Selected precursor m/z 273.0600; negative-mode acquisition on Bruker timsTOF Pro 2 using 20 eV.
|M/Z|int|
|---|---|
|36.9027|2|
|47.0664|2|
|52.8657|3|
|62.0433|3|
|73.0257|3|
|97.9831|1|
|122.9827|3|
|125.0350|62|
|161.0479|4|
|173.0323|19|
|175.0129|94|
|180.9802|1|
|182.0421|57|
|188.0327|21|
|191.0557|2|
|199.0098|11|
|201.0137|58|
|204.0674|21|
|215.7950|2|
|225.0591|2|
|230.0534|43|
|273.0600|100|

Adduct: [M-H]-
Neutral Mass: 274.0678
Formula: C10H9F3N4O2
Fragments: 230.0534 C9H7F3N3O-, 173.0323 C7H4F3N2-, 125.0350 C5H5N2O2-
Groups: imide, piperazine, trifluoromethyl
Smiles: CN1C(=O)CN(c2ccc(C(F)(F)F)nn2)CC1=O
Name: 1-methyl-4-[6-(trifluoromethyl)pyridazin-3-yl]piperazine-2,6-dione
